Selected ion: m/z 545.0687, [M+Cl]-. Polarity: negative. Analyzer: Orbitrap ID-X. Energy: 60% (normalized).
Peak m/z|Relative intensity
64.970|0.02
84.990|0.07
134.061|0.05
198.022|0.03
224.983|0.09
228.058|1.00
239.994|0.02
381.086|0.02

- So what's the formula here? C24H22ClF3N2O3S
- Structure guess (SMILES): O=S(=O)(NCCCN1c2ccccc2CCc2ccc(Cl)cc21)c1ccc(OC(F)(F)F)cc1
- Compound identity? RTC-5
